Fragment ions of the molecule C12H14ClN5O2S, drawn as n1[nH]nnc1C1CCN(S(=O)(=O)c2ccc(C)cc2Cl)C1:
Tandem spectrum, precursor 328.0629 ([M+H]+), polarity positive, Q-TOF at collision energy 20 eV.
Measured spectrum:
{110.0720, 4}  {125.0157, 28}  {138.0777, 8}  {141.0109, 17}  {153.0221, 17}  {172.9824, 3}  {188.9777, 100}  {202.0397, 33}  {218.0037, 4}  {258.0351, 7}  {273.0465, 3}  {300.0577, 6}  {328.0637, 61}.
CCS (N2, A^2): 167.8
